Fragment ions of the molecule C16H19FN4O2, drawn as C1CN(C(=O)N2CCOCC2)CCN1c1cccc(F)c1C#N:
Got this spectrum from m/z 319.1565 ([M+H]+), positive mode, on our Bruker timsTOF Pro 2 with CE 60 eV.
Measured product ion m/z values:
- pico 70.029 intens. 1.000
- pico 114.056 intens. 0.191
- pico 134.041 intens. 0.030
- pico 147.036 intens. 0.058
- pico 148.056 intens. 0.040
- pico 163.068 intens. 0.097
- pico 190.078 intens. 0.030
